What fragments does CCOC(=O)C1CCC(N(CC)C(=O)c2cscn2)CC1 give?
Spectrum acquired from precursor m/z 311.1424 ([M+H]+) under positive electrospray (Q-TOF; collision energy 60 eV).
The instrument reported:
 ProductMz      Abund      label
   77.0392         28      C6H5+
   79.0547        170      C6H7+
   81.0705        354      C6H9+
   83.9908        176    C3H2NS+
  111.0017        150   C4H3N2S+
  111.9856        999   C4H2NOS+
